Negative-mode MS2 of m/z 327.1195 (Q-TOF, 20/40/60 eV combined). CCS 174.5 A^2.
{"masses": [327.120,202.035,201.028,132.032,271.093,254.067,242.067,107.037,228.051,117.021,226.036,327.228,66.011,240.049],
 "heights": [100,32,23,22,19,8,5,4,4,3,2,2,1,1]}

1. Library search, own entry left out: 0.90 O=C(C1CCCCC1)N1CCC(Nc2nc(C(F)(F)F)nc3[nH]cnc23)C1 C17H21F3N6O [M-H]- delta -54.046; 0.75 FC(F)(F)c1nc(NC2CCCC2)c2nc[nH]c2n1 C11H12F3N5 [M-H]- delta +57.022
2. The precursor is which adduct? [M-H]-
3. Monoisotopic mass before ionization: 328.1259
4. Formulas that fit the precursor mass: C10H17ClN10O (-2.3 ppm), C13H15F3N6O (+2.5 ppm), C12H25O8P (-5.9 ppm), C20H21FOS (-9.0 ppm); 60 CHNOPSFCl formulas within 10 ppm
5. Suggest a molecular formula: C13H15F3N6O
6. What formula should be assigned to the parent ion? C13H14F3N6O-
7. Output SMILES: CCC(=O)N1CCC(Nc2nc(C(F)(F)F)nc3[nH]cnc23)C1
